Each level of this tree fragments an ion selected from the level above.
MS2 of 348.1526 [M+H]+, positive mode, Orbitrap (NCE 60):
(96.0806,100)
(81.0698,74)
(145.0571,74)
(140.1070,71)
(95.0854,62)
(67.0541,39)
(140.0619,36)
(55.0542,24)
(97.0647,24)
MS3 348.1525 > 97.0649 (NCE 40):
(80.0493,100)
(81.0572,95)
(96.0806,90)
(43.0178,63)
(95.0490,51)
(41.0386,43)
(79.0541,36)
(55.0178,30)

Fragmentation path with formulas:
C15H21F3N3O3+ -(C9H12F3N3O2)-> C6H9O+
{"formula": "C15H20F3N3O3", "smiles": "Cn1cc(CC(=O)N2CCCC(CCC(=O)O)C2)c(C(F)(F)F)n1"}
